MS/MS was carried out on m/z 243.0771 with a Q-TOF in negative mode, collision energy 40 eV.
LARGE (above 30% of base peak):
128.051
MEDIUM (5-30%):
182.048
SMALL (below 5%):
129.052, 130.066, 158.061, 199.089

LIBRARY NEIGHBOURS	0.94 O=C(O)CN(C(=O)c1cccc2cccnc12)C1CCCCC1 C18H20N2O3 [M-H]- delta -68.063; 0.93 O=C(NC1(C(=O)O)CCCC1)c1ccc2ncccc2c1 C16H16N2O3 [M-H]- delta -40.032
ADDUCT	[M-H]-
FORMULA	C13H12N2O3
PRECURSOR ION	C13H11N2O3-
NAME	2-[(quinolin-6-yl)formamido]propanoic acid
SMILES	CC(NC(=O)c1ccc2ncccc2c1)C(=O)O
